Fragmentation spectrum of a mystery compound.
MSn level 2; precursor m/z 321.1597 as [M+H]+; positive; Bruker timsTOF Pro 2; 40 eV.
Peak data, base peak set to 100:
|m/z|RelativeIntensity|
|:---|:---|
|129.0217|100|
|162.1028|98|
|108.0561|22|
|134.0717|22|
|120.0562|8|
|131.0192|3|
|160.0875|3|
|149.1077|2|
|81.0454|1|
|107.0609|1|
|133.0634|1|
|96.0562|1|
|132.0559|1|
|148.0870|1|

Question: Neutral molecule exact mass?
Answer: 320.1516
Question: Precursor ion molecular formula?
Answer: C15H22ClN6+
Question: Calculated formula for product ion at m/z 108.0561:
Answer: C5H6N3+
Question: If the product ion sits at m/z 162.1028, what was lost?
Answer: C6H10ClN3
Question: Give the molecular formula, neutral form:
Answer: C15H21ClN6
Question: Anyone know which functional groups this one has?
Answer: tertiary amine, aniline nitrogen, piperidine, pyrazole, aryl chloride
Question: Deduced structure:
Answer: n1cccc(N2CCCC(N(C)Cc3c(Cl)cnn3C)C2)n1
